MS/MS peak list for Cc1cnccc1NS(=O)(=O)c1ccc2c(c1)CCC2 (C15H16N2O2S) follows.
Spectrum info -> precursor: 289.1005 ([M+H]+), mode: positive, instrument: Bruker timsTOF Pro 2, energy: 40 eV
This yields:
| peak_mz | Height | Annotation |
| :--- | :--- | :--- |
| 79.0416 | 2 | C5H5N+ |
| 80.0497 | 11 | C5H6N+ |
| 81.0575 | 6 |  |
| 91.0550 | 5 | C7H7+ |
| 107.0609 | 7 | C6H7N2+ |
| 108.0689 | 100 | C6H8N2+ |
| 110.0600 | 2 |  |
| 115.0548 | 13 | C9H7+ |
| 117.0708 | 27 | C9H9+ |
| 171.0232 | 5 |  |
| 289.1004 | 6 | C15H17N2O2S+ |
Ion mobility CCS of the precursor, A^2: 170.3
